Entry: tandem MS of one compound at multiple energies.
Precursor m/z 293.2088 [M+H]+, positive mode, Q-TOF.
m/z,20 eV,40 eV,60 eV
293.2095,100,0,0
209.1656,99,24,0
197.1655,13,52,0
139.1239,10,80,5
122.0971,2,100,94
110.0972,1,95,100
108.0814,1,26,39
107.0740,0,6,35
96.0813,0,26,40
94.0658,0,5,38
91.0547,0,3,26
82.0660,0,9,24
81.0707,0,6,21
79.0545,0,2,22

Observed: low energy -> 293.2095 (C14H25N6O+) base peak; high energy -> 110.0972 (C7H12N+) base peak.
{"formula": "C14H24N6O", "smiles": "CC(C)C(=O)NC1CC12CCN(Cc1nnn(C)n1)CC2"}
